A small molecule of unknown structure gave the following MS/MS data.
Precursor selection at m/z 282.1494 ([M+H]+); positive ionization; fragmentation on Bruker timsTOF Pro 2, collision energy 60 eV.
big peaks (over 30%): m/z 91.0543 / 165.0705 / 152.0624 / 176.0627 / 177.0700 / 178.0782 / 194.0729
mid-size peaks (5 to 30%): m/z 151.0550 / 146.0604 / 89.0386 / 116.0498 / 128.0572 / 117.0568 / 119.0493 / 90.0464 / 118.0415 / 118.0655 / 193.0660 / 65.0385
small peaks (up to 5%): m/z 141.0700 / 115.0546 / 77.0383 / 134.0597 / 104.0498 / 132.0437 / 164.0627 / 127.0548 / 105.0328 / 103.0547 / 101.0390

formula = C18H19NO2
smiles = O=C(c1ccccc1Cc1ccccc1)N1CC(CO)C1
